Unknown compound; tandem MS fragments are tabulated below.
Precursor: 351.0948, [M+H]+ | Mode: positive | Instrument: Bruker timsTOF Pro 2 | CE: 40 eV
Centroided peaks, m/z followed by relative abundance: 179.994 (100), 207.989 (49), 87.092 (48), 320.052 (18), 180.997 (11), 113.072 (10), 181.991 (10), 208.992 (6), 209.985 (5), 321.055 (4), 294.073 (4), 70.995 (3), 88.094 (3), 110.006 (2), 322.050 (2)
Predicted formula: C15H18N4O2S2. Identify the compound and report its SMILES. CNC(=O)N1CCN(C(=O)Cc2csc(-c3ccsc3)n2)CC1.
